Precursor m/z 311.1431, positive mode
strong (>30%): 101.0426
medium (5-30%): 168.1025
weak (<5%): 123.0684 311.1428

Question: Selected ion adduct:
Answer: [M+H]+
Question: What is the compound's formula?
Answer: C15H22N2O3S
Question: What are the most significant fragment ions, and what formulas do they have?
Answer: 168.1025 C9H14NO2+; 123.0684 C7H9NO+; 101.0426 C5H9S+
Question: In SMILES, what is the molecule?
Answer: Cc1ccc(C2CN(C(=O)NC3CCCSC3)CCO2)o1
Question: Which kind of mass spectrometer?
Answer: Bruker timsTOF Pro 2
Question: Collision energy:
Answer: 20/40/60 eV combined
Question: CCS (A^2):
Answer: 170.6
